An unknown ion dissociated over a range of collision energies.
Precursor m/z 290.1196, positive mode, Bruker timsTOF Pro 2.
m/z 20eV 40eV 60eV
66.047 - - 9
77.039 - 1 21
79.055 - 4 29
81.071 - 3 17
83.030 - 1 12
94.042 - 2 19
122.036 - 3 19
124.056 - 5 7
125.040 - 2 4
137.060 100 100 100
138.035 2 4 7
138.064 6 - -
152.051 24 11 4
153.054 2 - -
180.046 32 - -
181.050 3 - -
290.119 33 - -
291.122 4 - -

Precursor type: [M+H]+. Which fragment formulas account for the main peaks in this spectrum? 180.046 C9H7FNO2+; 152.051 C8H7FNO+; 137.060 C8H9O2+; 122.036 C7H6O2+; 94.042 C6H6O+; 83.030 C5H4F+; 81.071 C6H9+; 79.055 C6H7+. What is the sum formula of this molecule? C16H16FNO3. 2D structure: CCc1cc(C)c(C(=O)N2CCOc3ccc(F)cc32)o1.
